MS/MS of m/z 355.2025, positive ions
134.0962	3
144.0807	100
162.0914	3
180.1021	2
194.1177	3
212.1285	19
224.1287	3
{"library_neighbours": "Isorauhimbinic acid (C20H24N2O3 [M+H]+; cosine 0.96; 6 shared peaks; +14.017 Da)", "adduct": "[M+H]+", "neutral_mass": "354.1943", "candidate_formulas": "C16H29F3N2OS (-0.1 ppm), C15H32Cl2N4O (-0.3 ppm), C21H26N2O3 (+2.5 ppm), C20H31ClO3 (-2.7 ppm); 23 CHNOPSFCl formulas within 5 ppm", "formula": "C21H26N2O3", "class": "Alkaloids and derivatives > Yohimbine alkaloids", "np_class": "Alkaloids > Tryptophan alkaloids", "smiles": "COC(=O)C1C(O)CCC2CN3CCc4c([nH]c5ccccc45)C3CC21", "instrument": "Orbitrap ID-X", "collision_energy": "NCE 45"}
